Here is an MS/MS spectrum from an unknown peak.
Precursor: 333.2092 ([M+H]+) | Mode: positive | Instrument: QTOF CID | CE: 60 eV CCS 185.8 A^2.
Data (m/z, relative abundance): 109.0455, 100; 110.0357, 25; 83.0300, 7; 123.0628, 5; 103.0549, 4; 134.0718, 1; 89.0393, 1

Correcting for [M+H]+, the parent compound comes out at 333.2092 - 1.0073 = 332.2019 Da.
Elemental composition C18H25FN4O (+2.1 ppm, RDBE 8), picked from 21 formulas within 10 ppm.
Given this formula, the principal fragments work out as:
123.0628 C8H8F+, loss of C10H18N4O
110.0357 C4H4N3O+, loss of C14H22FN
109.0455 C7H6F+, loss of C11H20N4O; fluorobenzyl
Fragmentation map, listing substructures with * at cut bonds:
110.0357 *C(=O)c1cnn(*)c1N
109.0455 *C(*)c1ccc(F)cc1
Output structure CC(C)C(c1ccc(F)cc1)N(C)C(=O)c1cnn(C(C)C)c1N, formula C18H25FN4O.
